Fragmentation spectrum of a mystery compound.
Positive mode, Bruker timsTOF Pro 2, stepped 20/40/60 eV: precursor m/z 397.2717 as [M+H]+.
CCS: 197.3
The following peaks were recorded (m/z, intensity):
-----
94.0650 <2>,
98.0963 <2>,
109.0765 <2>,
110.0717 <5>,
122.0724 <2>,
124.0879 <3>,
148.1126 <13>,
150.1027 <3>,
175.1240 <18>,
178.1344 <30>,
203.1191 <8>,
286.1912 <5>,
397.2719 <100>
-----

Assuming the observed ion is [M+H]+, M is 397.2717 - 1.0073 = 396.2644 Da.
The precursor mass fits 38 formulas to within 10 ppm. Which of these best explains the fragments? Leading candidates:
C19H33FN6O2 -1.2 ppm, 95%
C22H32N6O +1.7 ppm, 100%
C20H37N4O2P -2.5 ppm, 95%
C21H37ClN4O -2.9 ppm, 86%
C19H36N6OS -6.8 ppm, 95%
The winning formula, C22H32N6O, shows a +1.7 ppm deviation and RDBE 10.
Key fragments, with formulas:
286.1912 C17H24N3O+, loss of C5H9N3
203.1191 C12H15N2O+, loss of C10H18N4
178.1344 C10H16N3+, loss of C12H17N3O
175.1240 C11H15N2+, loss of C11H18N4O
124.0879 C6H10N3+, loss of C16H23N3O
110.0717 C5H8N3+, loss of C17H25N3O
Name: N-[1-(1,3-dimethyl-1H-pyrazol-5-yl)piperidin-3-yl]-2-(3-methylpiperidin-1-yl)pyridine-4-carboxamide; Formula: C22H32N6O; SMILES: Cc1cc(N2CCCC(NC(=O)c3ccnc(N4CCCC(C)C4)c3)C2)n(C)n1
